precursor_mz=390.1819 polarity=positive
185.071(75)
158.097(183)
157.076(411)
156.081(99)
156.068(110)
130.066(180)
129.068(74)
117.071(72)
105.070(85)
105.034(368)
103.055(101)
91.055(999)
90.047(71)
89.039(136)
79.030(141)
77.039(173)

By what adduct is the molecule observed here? [M+H]+
Computed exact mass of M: 389.1739
What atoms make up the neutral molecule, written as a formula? C23H23N3O3
Which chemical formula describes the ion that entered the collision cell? C23H24N3O3+
Key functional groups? carboxylic acid, amide, benzene ring, piperidine, pyrazole
Identify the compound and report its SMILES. O=C(c1ccc(Cn2cccn2)cc1)N1CCC(C(=O)O)(c2ccccc2)CC1
Instrument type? Bruker timsTOF Pro 2
Energy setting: 60 eV
Collision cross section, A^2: 202.9
